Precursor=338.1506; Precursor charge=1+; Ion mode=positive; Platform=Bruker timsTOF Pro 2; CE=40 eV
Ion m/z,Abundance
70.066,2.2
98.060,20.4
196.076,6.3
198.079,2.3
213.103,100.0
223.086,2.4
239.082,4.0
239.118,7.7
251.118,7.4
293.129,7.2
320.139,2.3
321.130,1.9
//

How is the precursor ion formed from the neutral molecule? [M+H]+. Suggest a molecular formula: C19H19N3O3. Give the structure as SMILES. O=C1CCCC(C(=O)Nc2cccc(-c3ccc4c(c3)CCO4)n2)N1. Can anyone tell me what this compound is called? (2R)-N-[6-(2,3-dihydro-1-benzofuran-5-yl)pyridin-2-yl]-6-oxopiperidine-2-carboxamide.
